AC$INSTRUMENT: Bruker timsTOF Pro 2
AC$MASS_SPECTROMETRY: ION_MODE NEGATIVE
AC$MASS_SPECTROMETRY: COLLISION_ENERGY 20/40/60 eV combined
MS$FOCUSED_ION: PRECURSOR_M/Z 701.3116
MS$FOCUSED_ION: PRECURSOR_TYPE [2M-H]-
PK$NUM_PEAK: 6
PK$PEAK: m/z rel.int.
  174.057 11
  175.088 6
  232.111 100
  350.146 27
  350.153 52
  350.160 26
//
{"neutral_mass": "351.1583", "formula": "C20H21N3O3", "fragments": "350.153 C20H20N3O3-; 232.111 C12H14N3O2-; 175.088 C10H11N2O-; 174.057 C10H8NO2-", "groups": "amide, benzene ring", "smiles": "O=C(Cc1ccccc1)NCC(=O)Nc1ccc(C(=O)NC2CC2)cc1"}
